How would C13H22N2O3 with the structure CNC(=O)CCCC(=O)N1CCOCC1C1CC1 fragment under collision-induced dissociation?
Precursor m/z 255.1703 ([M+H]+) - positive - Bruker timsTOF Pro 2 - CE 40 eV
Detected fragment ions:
100.0765 <1.00> C5H10NO+ / 140.0714 <0.37> C7H10NO2+ / 112.0764 <0.22> C6H10NO+ / 128.0713 <0.17> C6H10NO2+ / 70.0288 <0.05> C3H4NO+ / 98.0602 <0.05> C5H8NO+ /
128.1084 <0.04> C7H14NO+ / 84.0816 <0.03> C5H10N+ / 86.0599 <0.03> C4H8NO+ / 196.1328 <0.02> C11H18NO2+ / 69.0340 <0.02> C4H5O+
Ion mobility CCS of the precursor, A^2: 158.3
